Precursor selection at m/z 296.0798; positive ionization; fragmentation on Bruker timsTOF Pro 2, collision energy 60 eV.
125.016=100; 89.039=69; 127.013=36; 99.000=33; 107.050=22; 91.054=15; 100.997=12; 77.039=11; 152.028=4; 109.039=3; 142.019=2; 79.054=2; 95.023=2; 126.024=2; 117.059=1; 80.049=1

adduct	[M+H]+
candidate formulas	C13H14ClN3O3 (+0.5 ppm), C9H15FN3O5P (-2.8 ppm), C11H19ClNO4P (-5.1 ppm); 43 CHNOPSFCl formulas within 10 ppm
formula	C13H14ClN3O3
fragments	125.016 C7H6Cl+; 99.000 C5H4Cl+; 89.039 C7H5+
rdbe	8
smiles	c1(C)cc(Cl)ccc1OCC(=O)Nc1nonc1CC
